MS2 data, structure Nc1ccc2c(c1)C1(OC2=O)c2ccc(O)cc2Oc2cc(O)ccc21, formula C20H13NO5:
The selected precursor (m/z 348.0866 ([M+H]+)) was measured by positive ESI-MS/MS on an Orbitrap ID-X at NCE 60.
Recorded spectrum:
120.044 / 24 | 229.051 / 13 | 246.092 / 16 | 274.088 / 14 | 276.103 / 15 | 286.087 / 29 | 287.071 / 22 | 302.082 / 95 | 304.098 / 82 | 348.088 / 100
